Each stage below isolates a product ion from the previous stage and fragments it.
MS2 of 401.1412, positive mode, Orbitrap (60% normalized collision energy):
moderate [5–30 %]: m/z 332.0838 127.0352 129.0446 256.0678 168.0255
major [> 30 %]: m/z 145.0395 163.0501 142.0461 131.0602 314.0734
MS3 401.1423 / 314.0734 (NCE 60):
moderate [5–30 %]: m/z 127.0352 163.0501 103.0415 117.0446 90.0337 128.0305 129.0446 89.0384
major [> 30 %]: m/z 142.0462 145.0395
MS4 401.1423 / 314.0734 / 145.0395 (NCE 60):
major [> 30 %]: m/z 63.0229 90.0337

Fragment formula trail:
C20H19F2N4O3+, minus C4H9NO gives C16H10F2N3O2+, minus C8H5F2NO gives C8H5N2O+
PRECURSOR_TYPE: [M+H]+
Candidate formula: C20H18F2N4O3
Known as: N-(2,4-DIFLUOROPHENYL)-2-[3-(MORPHOLINE-4-CARBONYL)-1H-INDAZOL-1-YL]ACETAMIDE
Structure, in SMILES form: C(=O)(Cn1nc(C(=O)N2CCOCC2)c2ccccc21)Nc1ccc(F)cc1F
